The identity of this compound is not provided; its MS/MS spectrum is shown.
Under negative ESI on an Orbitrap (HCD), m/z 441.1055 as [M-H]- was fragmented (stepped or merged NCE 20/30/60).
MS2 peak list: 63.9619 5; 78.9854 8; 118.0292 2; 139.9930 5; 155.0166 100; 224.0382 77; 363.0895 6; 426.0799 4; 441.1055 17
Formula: C21H19FN4O4S
Groups: imide; sulfone; urea; benzene ring; pyrazole; aryl fluoride
Smiles: C1(=O)NC(C)(c2ccc(S(C)(=O)=O)cc2)C(=O)N1Cc1ccn(-c2ccccc2F)n1
